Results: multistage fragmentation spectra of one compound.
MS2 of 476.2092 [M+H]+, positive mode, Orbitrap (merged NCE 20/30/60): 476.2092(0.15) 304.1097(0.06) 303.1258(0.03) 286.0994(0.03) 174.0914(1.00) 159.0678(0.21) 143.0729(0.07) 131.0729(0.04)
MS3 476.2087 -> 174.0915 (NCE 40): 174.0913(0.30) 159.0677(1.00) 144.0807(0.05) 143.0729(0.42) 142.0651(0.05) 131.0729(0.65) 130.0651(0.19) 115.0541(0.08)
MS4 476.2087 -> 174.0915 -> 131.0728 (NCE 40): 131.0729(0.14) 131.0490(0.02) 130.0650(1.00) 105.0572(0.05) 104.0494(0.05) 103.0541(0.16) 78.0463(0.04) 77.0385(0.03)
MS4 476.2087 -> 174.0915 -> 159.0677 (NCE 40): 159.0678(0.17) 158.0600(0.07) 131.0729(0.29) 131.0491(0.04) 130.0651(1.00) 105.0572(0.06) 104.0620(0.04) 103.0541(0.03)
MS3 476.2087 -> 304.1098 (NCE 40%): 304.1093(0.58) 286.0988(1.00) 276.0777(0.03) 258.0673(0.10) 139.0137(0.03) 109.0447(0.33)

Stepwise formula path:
C26H27FN5O3+ -(C15H15FN4O2)-> C11H12NO+ -(C2H3O)-> C9H9N+
C26H27FN5O3+ -(C15H15FN4O2)-> C11H12NO+ -(CH3)-> C10H9NO+
1. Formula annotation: C26H26FN5O3
2. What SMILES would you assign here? COc1ccc2[nH]cc(CCNC(=O)c3cc4n(n3)CCCN(Cc3ccc(F)cc3)C4=O)c2c1
